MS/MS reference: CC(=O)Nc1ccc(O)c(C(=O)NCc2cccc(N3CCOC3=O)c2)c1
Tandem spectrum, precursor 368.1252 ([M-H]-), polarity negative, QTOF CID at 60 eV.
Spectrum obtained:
[(107.0378,100) [C6H5NO-]  (120.0459,3) [C7H6NO-]  (132.0453,3) [C8H6NO-]  (134.0249,8) [C7H4NO2-]  (150.0567,15) [C8H8NO2-]]
